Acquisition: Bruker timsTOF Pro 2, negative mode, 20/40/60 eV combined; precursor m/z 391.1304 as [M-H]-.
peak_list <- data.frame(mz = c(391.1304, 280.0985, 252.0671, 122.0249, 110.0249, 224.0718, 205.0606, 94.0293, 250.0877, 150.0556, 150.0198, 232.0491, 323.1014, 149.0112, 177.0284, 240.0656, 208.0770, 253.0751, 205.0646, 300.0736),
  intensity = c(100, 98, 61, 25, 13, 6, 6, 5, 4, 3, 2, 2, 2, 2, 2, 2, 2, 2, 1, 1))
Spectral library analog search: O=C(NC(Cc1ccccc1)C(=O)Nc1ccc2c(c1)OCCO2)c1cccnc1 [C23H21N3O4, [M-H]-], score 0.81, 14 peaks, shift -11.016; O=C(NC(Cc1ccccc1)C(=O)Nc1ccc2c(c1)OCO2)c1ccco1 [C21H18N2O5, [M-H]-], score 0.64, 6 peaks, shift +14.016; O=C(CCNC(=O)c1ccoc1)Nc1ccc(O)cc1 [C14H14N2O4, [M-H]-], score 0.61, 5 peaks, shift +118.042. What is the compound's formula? C22H20N2O5. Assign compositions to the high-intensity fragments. 280.0985 C17H14NO3-, 252.0671 C15H10NO3-, 122.0249 C6H4NO2-. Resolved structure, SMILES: O=C(NC(Cc1ccccc1)C(=O)Nc1ccc2c(c1)OCCO2)c1ccco1.
